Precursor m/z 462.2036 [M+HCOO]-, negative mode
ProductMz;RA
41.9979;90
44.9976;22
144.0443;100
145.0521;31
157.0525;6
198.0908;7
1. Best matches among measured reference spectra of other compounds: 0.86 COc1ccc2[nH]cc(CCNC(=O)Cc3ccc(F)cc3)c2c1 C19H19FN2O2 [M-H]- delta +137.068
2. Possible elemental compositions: C25H27N3O3 (+0.4 ppm), C15H25F2N9O3 (+1.3 ppm), C17H37ClNO6P (+1.7 ppm), C17H31N5O5S (+1.9 ppm), C18H24FN9O2 (+4.1 ppm); 50 CHNOPSFCl formulas within 5 ppm
3. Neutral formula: C25H27N3O3
4. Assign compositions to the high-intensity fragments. 41.9979 CNO-
5. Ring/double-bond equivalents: 14
6. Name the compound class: Isoquinolines and derivatives / Isoquinolones and derivatives
7. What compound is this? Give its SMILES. COc1ccc2[nH]cc(CCNC(=O)c3cn(CC(C)C)c(=O)c4ccccc34)c2c1
8. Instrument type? Orbitrap ID-X
9. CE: NCE 60
